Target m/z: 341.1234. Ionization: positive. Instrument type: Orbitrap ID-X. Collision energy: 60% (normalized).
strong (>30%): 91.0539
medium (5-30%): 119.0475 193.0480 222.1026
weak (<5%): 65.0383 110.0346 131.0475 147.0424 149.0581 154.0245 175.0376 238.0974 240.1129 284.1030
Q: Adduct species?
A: [M+H]+
Q: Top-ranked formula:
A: C17H16N4O4
Q: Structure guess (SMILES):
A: O=C(O)CNC(=O)c1c(=O)cc(CCc2ccccc2)n2[nH]cnc12
Q: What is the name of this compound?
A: Enarodustat
